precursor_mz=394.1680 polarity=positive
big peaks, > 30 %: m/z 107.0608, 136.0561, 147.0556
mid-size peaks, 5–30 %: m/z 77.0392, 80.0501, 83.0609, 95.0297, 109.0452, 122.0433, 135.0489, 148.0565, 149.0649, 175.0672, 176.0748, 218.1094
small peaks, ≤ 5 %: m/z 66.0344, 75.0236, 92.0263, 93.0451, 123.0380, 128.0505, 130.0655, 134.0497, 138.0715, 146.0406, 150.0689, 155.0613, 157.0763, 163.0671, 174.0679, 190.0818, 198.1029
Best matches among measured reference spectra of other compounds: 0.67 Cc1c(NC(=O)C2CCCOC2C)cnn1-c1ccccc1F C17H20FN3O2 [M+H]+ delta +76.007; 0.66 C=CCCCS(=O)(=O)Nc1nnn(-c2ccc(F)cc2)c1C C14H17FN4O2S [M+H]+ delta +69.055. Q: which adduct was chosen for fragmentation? [M+H]+. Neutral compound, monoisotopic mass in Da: 393.1601. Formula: C21H20FN5O2. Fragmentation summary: 176.0748 C10H9FN2+; 175.0672 C10H8FN2+; 147.0556 C8H7N2O+; 107.0608 C6H7N2+; 95.0297 C6H4F+. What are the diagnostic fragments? 109.0452 = fluorobenzyl. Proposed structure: COc1ccc(-c2noc(C(C)Nc3cnn(-c4ccccc4F)c3C)n2)cc1. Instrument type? Bruker timsTOF Pro 2. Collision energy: 60 eV. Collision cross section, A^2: 198.9.
